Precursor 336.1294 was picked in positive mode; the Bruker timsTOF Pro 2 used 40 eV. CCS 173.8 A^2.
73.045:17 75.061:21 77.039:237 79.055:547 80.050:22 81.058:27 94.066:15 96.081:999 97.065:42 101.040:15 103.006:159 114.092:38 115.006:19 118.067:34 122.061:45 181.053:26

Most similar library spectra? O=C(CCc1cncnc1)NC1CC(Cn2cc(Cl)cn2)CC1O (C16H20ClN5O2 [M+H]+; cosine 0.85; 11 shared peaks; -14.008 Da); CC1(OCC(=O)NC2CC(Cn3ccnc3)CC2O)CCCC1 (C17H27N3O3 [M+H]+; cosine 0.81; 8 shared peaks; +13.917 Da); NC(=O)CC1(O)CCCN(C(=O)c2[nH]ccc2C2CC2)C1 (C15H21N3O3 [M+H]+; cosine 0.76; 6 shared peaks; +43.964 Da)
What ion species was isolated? [M+H]+
Elemental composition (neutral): C14H20ClF2N3O2
Identify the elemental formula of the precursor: C14H21ClF2N3O2+
Structure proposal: CCC(F)(F)CC(=O)NC1CC(Cn2cc(Cl)cn2)CC1O
